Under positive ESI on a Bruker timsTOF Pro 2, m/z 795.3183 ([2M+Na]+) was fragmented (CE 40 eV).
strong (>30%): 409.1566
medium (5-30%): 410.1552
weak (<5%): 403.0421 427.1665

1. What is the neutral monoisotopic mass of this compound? 386.1642
2. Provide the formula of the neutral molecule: C21H23FN2O4
3. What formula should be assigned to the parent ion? C42H46F2N4NaO8+
